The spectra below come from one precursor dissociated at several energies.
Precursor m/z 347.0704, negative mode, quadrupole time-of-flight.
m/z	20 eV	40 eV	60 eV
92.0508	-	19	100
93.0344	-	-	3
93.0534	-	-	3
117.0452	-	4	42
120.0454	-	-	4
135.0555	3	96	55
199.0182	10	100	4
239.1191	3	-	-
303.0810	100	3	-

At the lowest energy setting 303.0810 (C15H15N2O3S-) is the base peak; at the highest, 92.0508 (C6H6N-) is.
Q: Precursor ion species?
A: [M-H]-
Q: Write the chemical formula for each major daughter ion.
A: 303.0810 C15H15N2O3S-; 199.0182 C7H7N2O3S-; 92.0508 C6H6N-
Q: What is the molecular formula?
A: C16H16N2O5S
Q: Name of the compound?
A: 2-{2-[(4-carbamoylbenzenesulfonamido)methyl]phenyl}acetic acid
Q: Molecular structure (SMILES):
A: NC(=O)c1ccc(S(=O)(=O)NCc2ccccc2CC(=O)O)cc1
